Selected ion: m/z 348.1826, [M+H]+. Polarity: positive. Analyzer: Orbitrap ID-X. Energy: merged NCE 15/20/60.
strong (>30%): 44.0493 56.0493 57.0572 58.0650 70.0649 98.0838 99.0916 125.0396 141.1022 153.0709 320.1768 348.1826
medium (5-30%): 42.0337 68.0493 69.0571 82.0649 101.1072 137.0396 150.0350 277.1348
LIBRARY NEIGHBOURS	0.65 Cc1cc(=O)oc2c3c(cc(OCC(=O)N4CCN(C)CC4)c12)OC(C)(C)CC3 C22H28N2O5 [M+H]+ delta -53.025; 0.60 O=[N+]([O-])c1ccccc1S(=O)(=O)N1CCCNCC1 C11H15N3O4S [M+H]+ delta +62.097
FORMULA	C17H22FN5O2
SMILES	CCOc1ccc(-c2cn(CC(=O)N3CCN(C)CC3)nn2)cc1F
